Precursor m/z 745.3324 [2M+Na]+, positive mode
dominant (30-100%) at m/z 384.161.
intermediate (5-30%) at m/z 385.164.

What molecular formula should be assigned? C20H27NO3S. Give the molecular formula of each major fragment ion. 384.161 C20H27NNaO3S+. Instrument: Bruker timsTOF Pro 2. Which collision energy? 60 eV. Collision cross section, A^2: 275.1.
